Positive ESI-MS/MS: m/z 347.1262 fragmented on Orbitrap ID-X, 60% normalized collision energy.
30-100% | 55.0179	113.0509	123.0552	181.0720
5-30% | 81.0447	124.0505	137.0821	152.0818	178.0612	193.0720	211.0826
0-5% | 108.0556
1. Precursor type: [M+H]+
2. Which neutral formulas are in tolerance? C15H15FN6O3 (-0.1 ppm), C9H23ClN6O4S (-0.2 ppm), C8H21ClFN8O2P (-2.4 ppm); 47 CHNOPSFCl formulas within 5 ppm
3. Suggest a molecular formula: C15H15FN6O3
4. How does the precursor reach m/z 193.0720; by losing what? C7H7FN2O
5. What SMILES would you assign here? Cn1c(=O)c2c(ncn2CCC(=O)Nc2ccncc2F)n(C)c1=O
